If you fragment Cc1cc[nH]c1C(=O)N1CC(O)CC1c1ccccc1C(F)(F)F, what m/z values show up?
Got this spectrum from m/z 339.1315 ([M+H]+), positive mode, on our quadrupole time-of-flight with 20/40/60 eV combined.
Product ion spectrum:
strong (>30%): 108.0449 [C6H6NO+] 192.0824 [C11H11FNO+] 232.0948 [C11H13F3NO+] 319.1259 [C17H17F2N2O2+] 339.1322 [C17H18F3N2O2+]
medium (5-30%): 80.0502 133.0454 147.0609 153.0519 154.0648 [C11H8N+] 174.0715 177.0516 [C11H7F2+] 194.0792 214.0845 [C11H11F3N+]
weak (<5%): 86.0245 [C3H4NO2+] 127.0548 [C10H7+] 144.0814 172.0762 [C11H10NO+] 173.0580 [C9H8F3+] 199.0795
